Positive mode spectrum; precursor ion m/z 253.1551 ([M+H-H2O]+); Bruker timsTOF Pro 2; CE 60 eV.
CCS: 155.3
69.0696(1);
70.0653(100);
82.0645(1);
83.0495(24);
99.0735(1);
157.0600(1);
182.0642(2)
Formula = C13H22N2O4
Precursor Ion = C13H21N2O3+
Fragments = 83.0495 C5H7O+; 70.0653 C4H8N+
Smiles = C(C(=O)O)C(C)(C)CC(=O)N1CCCC1C(=O)NC
Name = 3,3-dimethyl-5-[2-(methylcarbamoyl)pyrrolidin-1-yl]-5-oxopentanoic acid
